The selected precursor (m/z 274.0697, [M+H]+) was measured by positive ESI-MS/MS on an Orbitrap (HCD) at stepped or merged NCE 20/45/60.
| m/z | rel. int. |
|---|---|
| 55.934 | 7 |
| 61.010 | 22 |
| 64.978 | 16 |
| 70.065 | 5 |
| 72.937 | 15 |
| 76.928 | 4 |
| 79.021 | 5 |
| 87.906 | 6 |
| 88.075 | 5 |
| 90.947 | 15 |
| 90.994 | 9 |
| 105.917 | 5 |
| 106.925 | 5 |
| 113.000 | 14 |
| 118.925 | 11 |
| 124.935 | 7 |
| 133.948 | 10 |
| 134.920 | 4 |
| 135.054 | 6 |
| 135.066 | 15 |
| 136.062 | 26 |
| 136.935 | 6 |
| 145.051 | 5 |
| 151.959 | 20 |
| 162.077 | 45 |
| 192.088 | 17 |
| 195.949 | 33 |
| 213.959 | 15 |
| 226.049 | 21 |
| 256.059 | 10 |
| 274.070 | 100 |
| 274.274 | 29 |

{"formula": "C8H12N5O4P", "name": "Adefovir", "smiles": "Nc1ncnc2c1ncn2CCOCP(=O)(O)O"}
